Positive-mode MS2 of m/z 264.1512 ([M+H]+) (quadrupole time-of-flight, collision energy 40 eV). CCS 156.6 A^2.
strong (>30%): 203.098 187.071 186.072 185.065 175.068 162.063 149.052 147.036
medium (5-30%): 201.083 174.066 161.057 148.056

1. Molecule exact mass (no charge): 263.1434
2. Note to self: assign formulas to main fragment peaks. 203.098 C12H12FN2+, 186.072 C12H9FN+, 185.065 C12H8FN+, 149.052 C8H6FN2+, 147.036 C8H4FN2+
3. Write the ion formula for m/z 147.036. C8H4FN2+
4. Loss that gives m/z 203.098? C2H7NO
5. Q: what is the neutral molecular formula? C14H18FN3O
6. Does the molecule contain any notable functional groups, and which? alcohol, secondary amine, aniline nitrogen, nitrile, benzene ring, piperidine, aryl fluoride
7. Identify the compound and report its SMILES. N#Cc1cc(F)ccc1N1CCC(NCCO)CC1
8. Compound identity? 5-fluoro-2-{4-[(2-hydroxyethyl)amino]piperidin-1-yl}benzonitrile
